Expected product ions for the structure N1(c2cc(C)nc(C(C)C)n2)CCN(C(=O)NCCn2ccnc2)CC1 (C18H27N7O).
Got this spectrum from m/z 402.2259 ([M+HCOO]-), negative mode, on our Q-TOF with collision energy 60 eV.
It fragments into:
mz: [67.0305,106.0420,135.0941,137.1072,150.1041,164.1196,176.1200,219.1609]
RelativeIntensity: [2,2,13,4,100,16,6,13]
Ion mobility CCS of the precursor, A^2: 211.5
